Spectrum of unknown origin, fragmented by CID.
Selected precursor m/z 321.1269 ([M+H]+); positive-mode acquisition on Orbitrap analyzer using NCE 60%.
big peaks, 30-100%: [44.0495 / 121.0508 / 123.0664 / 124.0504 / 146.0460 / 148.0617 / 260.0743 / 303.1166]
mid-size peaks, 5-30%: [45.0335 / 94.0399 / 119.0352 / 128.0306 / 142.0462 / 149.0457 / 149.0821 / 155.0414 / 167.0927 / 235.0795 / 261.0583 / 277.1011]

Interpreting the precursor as [M+H]+ gives M = 321.1269 - 1.0073, i.e. 320.1196 Da.
Filtering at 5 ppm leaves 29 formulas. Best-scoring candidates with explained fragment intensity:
C14H14F2N6O -0.3 ppm, 99%
C9H20N8OS2 -1.6 ppm, 77%
C11H21ClN6OS +3.2 ppm, 70%
C17H13FN6 +3.3 ppm, 73%
C10H21N6O2PS +3.7 ppm, 80%
Annotation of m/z 128.0306 as C6H4F2N+ requires C14H14F2N6O; C10H21N6O2PS cannot supply it.
Scoring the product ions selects C14H14F2N6O (mass error -0.3 ppm, RDBE 10).
Fragment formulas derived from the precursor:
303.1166 C14H13F2N6+, loss of water (H2O)
277.1011 C12H11F2N6+, loss of C2H4O
260.0743 C12H8F2N5+, loss of C2H7NO
148.0617 C6H6N5+, loss of C8H9F2NO
146.0460 C6H4N5+, loss of C8H11F2NO
128.0306 C6H4F2N+, loss of C8H11N5O
44.0495 C2H6N+, loss of C12H9F2N5O
Each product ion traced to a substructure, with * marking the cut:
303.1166 *CCNc1nc(Nc2ccc(F)c(F)c2)nc2c1cnn2C
277.1011 *Nc1nc(Nc2ccc(F)c(F)c2)nc2c1cnn2C
260.0743 *c1nc(Nc2ccc(F)c(F)c2)nc2c1cnn2C
128.0306 *Nc1ccc(F)c(F)c1
Formula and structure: C14H14F2N6O; Cn1ncc2c(NCCO)nc(Nc3ccc(F)c(F)c3)nc21
